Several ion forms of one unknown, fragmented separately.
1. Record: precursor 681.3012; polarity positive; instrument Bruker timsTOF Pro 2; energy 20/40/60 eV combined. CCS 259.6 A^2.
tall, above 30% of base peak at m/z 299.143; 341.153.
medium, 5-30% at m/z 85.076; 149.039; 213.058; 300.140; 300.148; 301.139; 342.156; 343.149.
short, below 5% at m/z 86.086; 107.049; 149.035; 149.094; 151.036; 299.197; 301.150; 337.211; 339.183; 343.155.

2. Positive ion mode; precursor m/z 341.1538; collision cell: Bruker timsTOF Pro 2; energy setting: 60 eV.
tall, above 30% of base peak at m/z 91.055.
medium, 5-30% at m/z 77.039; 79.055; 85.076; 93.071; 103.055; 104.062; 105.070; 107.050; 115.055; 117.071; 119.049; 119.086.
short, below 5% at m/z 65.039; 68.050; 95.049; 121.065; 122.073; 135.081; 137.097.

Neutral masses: 340.1470 from 681.3012 as [2M+H]+; 340.1465 from 341.1538 as [M+H]+.
Q: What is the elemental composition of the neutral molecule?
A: C16H24N2O4S
Q: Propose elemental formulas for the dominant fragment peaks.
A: from the [M+H]+ precursor, 117.071 C9H9+; 91.055 C7H7+; 85.076 C4H9N2+; 79.055 C6H7+; 77.039 C6H5+
Q: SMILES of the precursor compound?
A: COc1ccc(C(C)C)cc1S(=O)(=O)N1CCN(C(C)=O)CC1
